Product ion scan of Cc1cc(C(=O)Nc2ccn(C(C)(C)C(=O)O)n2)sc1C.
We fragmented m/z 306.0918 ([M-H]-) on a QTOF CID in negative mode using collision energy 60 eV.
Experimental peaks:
mz	Relative	assignment
96.004	214	C5H4S-
108.021	591	C4H2N3O-
111.028	999	C6H7S-
